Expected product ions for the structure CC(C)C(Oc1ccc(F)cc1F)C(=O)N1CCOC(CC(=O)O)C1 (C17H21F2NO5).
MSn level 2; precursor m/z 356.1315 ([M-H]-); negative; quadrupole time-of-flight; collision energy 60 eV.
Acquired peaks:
high [above 30% of base peak]: [129.016]
mid [5-30%]: [109.010 / 89.004]
CCS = 180.1
